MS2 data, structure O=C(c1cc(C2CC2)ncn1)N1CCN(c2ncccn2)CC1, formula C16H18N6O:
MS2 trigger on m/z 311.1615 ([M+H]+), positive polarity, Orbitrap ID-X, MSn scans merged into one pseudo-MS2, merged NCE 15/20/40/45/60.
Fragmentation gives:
**HIGH (>30%)** 311.1617
**MID (5-30%)** 190.0974,122.0710,92.0491,146.0710,119.0601,65.0384,293.1511,137.0706,110.0597
**LOW (<5%)** 45.0334,95.0601
